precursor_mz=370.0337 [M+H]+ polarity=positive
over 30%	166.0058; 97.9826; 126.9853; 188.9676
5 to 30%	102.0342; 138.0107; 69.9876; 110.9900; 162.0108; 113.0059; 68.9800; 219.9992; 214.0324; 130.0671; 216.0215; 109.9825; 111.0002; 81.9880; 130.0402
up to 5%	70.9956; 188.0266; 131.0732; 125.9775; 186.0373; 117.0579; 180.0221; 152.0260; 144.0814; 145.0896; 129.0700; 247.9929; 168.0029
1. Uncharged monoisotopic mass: 369.0260
2. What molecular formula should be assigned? C16H16ClNO3S2
3. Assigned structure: CS(=O)(=O)c1ccc(C(=O)N2CCCCc3cc(Cl)ccc32)s1
4. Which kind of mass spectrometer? Bruker timsTOF Pro 2
5. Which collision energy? 60 eV
6. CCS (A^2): 182.6
